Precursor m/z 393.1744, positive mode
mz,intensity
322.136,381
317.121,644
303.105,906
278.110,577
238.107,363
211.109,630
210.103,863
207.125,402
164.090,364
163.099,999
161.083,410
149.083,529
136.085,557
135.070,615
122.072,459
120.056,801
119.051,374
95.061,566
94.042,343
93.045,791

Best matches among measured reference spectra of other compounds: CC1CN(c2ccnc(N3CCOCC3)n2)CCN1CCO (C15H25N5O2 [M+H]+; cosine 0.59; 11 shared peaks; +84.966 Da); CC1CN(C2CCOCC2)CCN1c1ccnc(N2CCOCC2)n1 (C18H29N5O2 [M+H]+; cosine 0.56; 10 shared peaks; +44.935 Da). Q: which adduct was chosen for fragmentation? [M+H]+. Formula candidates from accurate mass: C13H28Cl2F2N6O (+0.4 ppm), C15H30F2O7S (-2.3 ppm), C19H22F2N4O3 (+2.9 ppm), C19H30F2O2S2 (+4.1 ppm), C21H29ClN2OS (-4.6 ppm); 115 CHNOPSFCl formulas within 10 ppm. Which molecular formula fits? C19H22F2N4O3. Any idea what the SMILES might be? FC(F)Oc1ccc(C2CN(c3ccnc(N4CCOCC4)n3)CCO2)cc1. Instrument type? Bruker timsTOF Pro 2. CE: 60 eV. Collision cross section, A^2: 192.7.
